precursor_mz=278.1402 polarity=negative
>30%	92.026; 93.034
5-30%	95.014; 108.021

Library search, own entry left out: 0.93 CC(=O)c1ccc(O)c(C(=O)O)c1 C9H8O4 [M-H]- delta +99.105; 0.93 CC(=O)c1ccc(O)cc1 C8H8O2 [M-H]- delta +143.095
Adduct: [M-H]-
Empirical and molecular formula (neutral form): C15H21NO4
Can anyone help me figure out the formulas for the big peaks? 108.021 C6H4O2-, 93.034 C6H5O-, 92.026 C6H4O-
Translate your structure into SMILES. CCC1COCCN1CCOc1cccc(C(=O)O)c1
Instrument: Orbitrap ID-X
CE: NCE 60%
